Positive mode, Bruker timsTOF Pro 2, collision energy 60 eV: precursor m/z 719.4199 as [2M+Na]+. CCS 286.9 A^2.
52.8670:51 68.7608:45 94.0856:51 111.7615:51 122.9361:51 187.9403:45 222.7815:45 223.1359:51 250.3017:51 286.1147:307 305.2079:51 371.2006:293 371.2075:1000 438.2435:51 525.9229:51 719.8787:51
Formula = C18H28N4O3
Groups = amide; tertiary amine; piperidine
Smiles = N1(C2(CNC(=O)c3cnc(OCC)cn3)CCOCC2)CCCCC1
